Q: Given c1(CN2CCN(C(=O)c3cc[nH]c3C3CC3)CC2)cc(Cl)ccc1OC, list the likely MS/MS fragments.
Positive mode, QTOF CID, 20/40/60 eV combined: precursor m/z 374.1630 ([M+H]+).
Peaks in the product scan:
**intense (over 30%)** 106.0658 [C7H8N+]	134.0607 [C8H8NO+]	241.1108 [C12H18ClN2O+]
**moderate (5 to 30%)** 77.0392 [C6H5+]	79.0550 [C6H7+]	125.0159 [C7H6Cl+]	155.0263 [C8H8ClO+]	374.1642 [C20H25ClN3O2+]
Collision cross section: 194.7
